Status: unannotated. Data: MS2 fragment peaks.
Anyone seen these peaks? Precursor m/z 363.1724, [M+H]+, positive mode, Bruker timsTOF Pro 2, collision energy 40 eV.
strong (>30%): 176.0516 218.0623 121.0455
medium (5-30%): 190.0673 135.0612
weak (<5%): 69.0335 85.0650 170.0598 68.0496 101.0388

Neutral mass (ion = [M+H]+): 363.1724 - 1.0073 = 362.1651 Da.
Entry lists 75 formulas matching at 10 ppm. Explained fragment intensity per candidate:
C16H24F2N2O5 -0.6 ppm, 99%
C13H27N6O2PS -0.7 ppm, 99%
C19H23FN2O4 +2.6 ppm, 100%
C11H22N8O6 -3.1 ppm, 99%
Candidates C19H23FN2O4 and C11H22N8O6 share identical fragment coverage; final call C19H23FN2O4 (+2.6 ppm, RDBE 9).
Proposed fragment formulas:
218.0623 C12H9FNO2+, loss of C7H15NO2
190.0673 C11H9FNO+, loss of C8H15NO3
176.0516 C10H7FNO+, loss of C9H17NO3
Product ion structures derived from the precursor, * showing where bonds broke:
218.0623 *C(=O)CCc1ncc(-c2ccccc2F)o1
190.0673 *CCc1ncc(-c2ccccc2F)o1
176.0516 *Cc1ncc(-c2ccccc2F)o1
Structure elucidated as CCOC1CC(NC(=O)CCc2ncc(-c3ccccc3F)o2)C1OC; its formula is C19H23FN2O4.
